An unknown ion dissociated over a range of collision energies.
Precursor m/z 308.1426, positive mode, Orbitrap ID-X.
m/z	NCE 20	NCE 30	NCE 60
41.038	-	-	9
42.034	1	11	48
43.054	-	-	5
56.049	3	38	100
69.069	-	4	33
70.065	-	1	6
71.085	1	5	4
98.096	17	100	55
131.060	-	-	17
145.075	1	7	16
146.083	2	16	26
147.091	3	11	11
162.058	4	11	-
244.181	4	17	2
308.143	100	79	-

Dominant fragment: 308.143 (C15H22N3O2S+) at low energy, 56.049 (C3H6N+) at high energy.
{"adduct": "[M+H]+", "fragments": "162.058 C6H12NO2S+, 147.091 C9H11N2+, 146.083 C9H10N2+, 145.075 C9H9N2+, 131.060 C8H7N2+, 98.096 C6H12N+, 69.069 C5H9+, 56.049 C3H6N+", "formula": "C15H21N3O2S", "smiles": "Cc1cc2ncn(S(=O)(=O)N3CCC(C)CC3)c2cc1C"}
